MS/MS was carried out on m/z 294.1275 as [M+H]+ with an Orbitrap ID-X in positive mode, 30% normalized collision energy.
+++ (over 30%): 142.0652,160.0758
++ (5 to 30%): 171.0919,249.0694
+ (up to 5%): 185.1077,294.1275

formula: C14H19N3O2S
smiles: c1ccc(CNCCS(=O)(=O)N(C)C)c2ncccc12
